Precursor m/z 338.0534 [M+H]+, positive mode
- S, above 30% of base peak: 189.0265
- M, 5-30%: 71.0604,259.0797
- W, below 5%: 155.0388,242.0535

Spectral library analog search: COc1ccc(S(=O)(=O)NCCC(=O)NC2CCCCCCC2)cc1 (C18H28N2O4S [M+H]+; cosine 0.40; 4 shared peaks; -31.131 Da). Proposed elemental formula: C8H15N7O2S3. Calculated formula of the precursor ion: C8H16N7O2S3+. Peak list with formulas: 259.0797 C8H15N6S2+, 189.0265 C5H9N4S2+, 71.0604 C3H7N2+. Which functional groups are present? sulfonamide; guanidine; thioether; thiazole. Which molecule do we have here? famotidine. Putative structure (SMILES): NC(N)=Nc1nc(CSCCC(N)=NS(N)(=O)=O)cs1. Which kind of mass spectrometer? Orbitrap ID-X. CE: NCE 20.
